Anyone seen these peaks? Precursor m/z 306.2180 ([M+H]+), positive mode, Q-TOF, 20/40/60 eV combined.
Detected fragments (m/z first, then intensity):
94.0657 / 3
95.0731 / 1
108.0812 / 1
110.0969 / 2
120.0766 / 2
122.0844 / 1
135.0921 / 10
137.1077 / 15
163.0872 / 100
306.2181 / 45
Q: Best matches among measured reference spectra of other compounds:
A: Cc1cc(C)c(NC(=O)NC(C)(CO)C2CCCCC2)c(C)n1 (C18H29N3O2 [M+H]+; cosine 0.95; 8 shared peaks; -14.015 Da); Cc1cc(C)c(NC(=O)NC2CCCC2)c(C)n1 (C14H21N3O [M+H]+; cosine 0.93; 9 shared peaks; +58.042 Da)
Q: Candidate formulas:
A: C17H27N3O2 (+1.3 ppm), C12H28ClN7 (+4.1 ppm), C16H32ClNO2 (-4.7 ppm); 9 CHNOPSFCl formulas within 10 ppm
Q: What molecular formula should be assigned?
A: C17H27N3O2
Q: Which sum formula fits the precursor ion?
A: C17H28N3O2+
Q: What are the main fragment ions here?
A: 163.0872 C9H11N2O+; 137.1077 C8H13N2+; 135.0921 C8H11N2+
Q: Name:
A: 3-(3-methoxy-2,2,3-trimethylcyclobutyl)-1-(2,4,6-trimethylpyridin-3-yl)urea
Q: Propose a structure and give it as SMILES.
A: CC1(C)C(NC(=O)Nc2c(C)cc(C)nc2C)CC1(C)OC
